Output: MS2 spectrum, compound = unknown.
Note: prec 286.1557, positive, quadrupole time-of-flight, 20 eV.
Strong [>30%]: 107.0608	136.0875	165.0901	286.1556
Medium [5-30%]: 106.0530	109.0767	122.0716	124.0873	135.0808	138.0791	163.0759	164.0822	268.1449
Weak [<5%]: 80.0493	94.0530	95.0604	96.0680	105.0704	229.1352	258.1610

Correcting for [M+H]+, the parent compound comes out at 286.1557 - 1.0073 = 285.1484 Da.
20 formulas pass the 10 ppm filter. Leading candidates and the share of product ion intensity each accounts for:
C13H20FN3O3 -1.6 ppm, 100%
C16H19N3O2 +2.4 ppm, 100%
C11H20ClN7 +5.4 ppm, 96%
C9H16FN9O +7.9 ppm, 100%
C13H23N3O2S -9.4 ppm, 96%
Fragment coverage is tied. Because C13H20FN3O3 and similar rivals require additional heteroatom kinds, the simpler C16H19N3O2 is chosen (+2.4 ppm; RDBE 9).
Assigned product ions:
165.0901 C10H13O2+, loss of C6H7N3
163.0759 C10H11O2+, loss of C6H9N3
136.0875 C7H10N3+, loss of C9H10O2
135.0808 C9H11O+, loss of C7H9N3O
107.0608 C6H7N2+, loss of C10H13NO2
Verdict: C1Cc2[nH]ncc2CN1C(=O)COc1c(C)cccc1C (formula C16H19N3O2).
